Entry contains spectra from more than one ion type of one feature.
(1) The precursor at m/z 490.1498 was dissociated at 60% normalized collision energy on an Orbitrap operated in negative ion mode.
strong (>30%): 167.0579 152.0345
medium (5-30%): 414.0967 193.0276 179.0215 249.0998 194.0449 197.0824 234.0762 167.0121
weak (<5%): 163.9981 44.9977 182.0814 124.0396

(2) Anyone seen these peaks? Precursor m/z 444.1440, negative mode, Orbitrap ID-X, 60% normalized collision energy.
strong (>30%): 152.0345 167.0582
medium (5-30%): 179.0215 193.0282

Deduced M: 445.1516 from 490.1498 as [M+HCOO]-, 445.1513 from 444.1440 as [M-H]-.
1. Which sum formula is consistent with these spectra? C21H24ClN5O4
2. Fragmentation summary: from the [M+HCOO]- precursor, 414.0967 C19H17ClN5O4-
3. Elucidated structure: c1(N2CCCC(C(=O)Nc3cc(OC)c(OC)c(OC)c3)C2)nnc2ccc(Cl)cn12
4. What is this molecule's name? 1-{6-CHLORO-[1,2,4]TRIAZOLO[4,3-A]PYRIDIN-3-YL}-N-(3,4,5-TRIMETHOXYPHENYL)PIPERIDINE-3-CARBOXAMIDE
